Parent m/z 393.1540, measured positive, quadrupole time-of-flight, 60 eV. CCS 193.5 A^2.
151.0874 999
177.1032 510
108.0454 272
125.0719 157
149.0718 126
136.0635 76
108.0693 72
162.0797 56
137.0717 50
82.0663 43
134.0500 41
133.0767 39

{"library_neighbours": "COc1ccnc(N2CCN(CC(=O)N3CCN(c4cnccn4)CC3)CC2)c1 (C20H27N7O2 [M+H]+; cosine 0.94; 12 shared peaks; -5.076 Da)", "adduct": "[M+H]+", "formula": "C19H19F3N4O2", "fragments": "136.0635 C7H8N2O+; 82.0663 C5H8N+", "name": "2-{[4-(4-methoxypyridin-2-yl)piperazin-1-yl]methyl}-5-(trifluoromethyl)-1,3-benzoxazole", "smiles": "c1(OC)ccnc(N2CCN(Cc3nc4cc(C(F)(F)F)ccc4o3)CC2)c1"}
